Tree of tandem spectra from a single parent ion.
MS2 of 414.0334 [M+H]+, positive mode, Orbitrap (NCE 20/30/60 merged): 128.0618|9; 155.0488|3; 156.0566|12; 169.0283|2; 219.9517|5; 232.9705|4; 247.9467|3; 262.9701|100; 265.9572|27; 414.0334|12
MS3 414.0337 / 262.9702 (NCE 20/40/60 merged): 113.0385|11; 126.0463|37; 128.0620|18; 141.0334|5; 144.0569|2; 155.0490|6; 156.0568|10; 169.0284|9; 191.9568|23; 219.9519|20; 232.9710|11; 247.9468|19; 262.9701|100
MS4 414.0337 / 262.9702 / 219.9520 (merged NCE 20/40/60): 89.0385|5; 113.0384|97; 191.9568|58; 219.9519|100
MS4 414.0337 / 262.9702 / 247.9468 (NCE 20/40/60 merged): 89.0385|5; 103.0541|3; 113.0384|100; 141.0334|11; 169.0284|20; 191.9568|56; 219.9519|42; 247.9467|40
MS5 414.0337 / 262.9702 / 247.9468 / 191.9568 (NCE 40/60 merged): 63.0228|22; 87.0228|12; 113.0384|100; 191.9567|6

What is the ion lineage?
C20H17BrNO4+, minus C8H9NO2 gives C12H8BrO2+, minus C2H3O gives C10H5BrO+
C20H17BrNO4+, minus C8H9NO2 gives C12H8BrO2+, minus CH3 gives C11H5BrO2+, minus C2O2 gives C9H5Br+
Formula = C20H16BrNO4
Smiles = COc1c(C(=O)Nc2ccc3c(c2)OCCO3)cc2ccccc2c1Br
